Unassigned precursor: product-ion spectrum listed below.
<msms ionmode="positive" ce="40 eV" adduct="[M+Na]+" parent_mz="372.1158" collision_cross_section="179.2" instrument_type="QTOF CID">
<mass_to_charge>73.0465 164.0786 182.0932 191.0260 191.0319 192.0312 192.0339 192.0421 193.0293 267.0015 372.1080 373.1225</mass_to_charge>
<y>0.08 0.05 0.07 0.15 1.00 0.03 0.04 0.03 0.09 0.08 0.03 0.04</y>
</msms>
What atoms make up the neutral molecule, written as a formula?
C17H20FN3O2S
Enter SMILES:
CC(C)N(Cc1ccc(-c2ccccc2F)s1)C(=O)CNC(N)=O
